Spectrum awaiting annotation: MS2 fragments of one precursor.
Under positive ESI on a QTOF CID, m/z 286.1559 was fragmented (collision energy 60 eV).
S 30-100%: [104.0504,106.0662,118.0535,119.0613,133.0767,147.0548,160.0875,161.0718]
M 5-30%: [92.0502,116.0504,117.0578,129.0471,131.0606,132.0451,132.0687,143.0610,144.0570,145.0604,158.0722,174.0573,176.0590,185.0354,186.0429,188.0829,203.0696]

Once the [M+H]+ adduct is accounted for, M = 286.1559 - 1.0073 = 285.1486 Da.
Within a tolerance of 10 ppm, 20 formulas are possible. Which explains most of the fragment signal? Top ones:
C9H19N9S +0.7 ppm, 82%
C7H21FN7O2P +2.8 ppm, 79%
C16H19N3O2 +3.1 ppm, 94%
C11H20ClN7 +6.1 ppm, 70%
C9H16FN9O +8.6 ppm, 83%
With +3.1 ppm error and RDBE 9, C16H19N3O2 fits the fragments better than the alternatives.
The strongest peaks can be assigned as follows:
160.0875 C9H10N3+, loss of C7H10O2
133.0767 C8H9N2+, loss of C8H11NO2
129.0471 C8H5N2+, loss of C8H15NO2
119.0613 C7H7N2+, loss of C9H13NO2
118.0535 C7H6N2+, loss of C9H14NO2
Answer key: 4-(1,3-dioxaindan-5-yl)-5-cyclopentyl-2-methyl-2,3-dihydro-1H-pyrazol-3-imine (C16H19N3O2); SMILES Cn1[nH]c(C2CCCC2)c(-c2ccc3c(c2)OCO3)c1=N
